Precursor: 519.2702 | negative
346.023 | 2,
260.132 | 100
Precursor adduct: [2M-H]-
Empirical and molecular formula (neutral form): C12H16N6O
What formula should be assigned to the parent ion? C24H31N12O2-
MS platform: Bruker timsTOF Pro 2
Collision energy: 20 eV
CCS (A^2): 228.8
